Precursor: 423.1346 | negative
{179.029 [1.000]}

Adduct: [M+HCOO]-
Formula: C17H22N4O4S
Name: 1-(3-{5,6-dimethyl-4-oxo-3H,4H-thieno[2,3-d]pyrimidin-3-yl}propanoyl)-4-hydroxypiperidine-4-carboxamide
Smiles: Cc1sc2ncn(CCC(=O)N3CCC(O)(C(N)=O)CC3)c(=O)c2c1C
Instrument: Bruker timsTOF Pro 2
Collision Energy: 40 eV
Ccs: 200.8
